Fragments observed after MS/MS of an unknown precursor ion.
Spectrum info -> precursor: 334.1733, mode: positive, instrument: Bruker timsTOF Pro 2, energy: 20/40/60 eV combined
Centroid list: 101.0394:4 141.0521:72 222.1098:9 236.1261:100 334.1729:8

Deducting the [M+H]+ adduct from the precursor gives 334.1733 - 1.0073 = 333.1660 Da.
formula_candidates=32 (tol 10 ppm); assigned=C18H21F2N3O; error=+2.3 ppm; rdbe=9
Main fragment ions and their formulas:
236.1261 C14H16F2N+, loss of C4H6N2O
222.1098 C13H14F2N+, loss of C5H8N2O
141.0521 C8H7F2+, loss of C10H15N3O
Possible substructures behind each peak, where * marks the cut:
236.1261 *C12CCC1CCN2Cc1c(F)ccc(C)c1F
222.1098 *c1ccc(F)c(CN2CCC3CCC32*)c1F
141.0521 *Cc1c(F)ccc(C)c1F
The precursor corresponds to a C18H21F2N3O species with structure C1CC2(c3nnc(CC)o3)C1CCN2Cc1c(F)ccc(C)c1F.
